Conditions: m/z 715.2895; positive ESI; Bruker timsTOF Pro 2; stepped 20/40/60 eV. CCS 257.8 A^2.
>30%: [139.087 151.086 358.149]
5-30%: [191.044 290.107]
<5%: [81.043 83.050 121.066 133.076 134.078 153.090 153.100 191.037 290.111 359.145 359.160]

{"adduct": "[2M+H]+", "formula": "C15H18F3N5O2", "fragments": "151.086 C8H11N2O+, 139.087 C7H11N2O+, 83.050 C5H7O+, 81.043 C4H5N2+", "smiles": "Cc1nn(CC(F)(F)F)cc1C(=O)NCC1CCOC1c1cn[nH]c1", "name": "3-methyl-N-{[(2S,3R)-2-(1H-pyrazol-4-yl)oxolan-3-yl]methyl}-1-(2,2,2-trifluoroethyl)-1H-pyrazole-4-carboxamide"}
